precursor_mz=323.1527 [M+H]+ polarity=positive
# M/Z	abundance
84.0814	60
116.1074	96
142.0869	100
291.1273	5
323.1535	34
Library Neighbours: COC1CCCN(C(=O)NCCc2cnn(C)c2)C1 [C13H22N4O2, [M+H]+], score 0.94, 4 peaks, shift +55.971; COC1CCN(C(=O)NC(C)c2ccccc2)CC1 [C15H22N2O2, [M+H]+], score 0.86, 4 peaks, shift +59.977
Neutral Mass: 322.1448
Formula: C17H23ClN2O2
Fragments: 142.0869 C7H12NO2+; 116.1074 C6H14NO+; 84.0814 C5H10N+
Smiles: COC1CCN(C(=O)NC2CC(c3cccc(Cl)c3)C2)CC1
Instrument: Bruker timsTOF Pro 2
Collision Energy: 20 eV
Ccs: 186.7
